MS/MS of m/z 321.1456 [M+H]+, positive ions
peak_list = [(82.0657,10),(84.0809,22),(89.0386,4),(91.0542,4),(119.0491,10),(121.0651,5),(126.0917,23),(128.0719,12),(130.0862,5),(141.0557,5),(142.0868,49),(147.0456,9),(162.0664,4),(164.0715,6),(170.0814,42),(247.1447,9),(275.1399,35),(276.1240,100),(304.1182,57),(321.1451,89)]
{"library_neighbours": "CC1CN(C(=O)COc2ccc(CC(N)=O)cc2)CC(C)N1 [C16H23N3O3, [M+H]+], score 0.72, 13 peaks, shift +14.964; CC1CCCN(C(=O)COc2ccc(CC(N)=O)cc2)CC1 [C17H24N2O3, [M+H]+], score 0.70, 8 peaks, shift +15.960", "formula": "C16H20N2O5", "smiles": "CC1(C(=O)O)CCN(C(=O)COc2ccc(CC(N)=O)cc2)C1", "instrument": "Bruker timsTOF Pro 2", "collision_energy": "stepped 20/40/60 eV", "ccs": "166.4"}
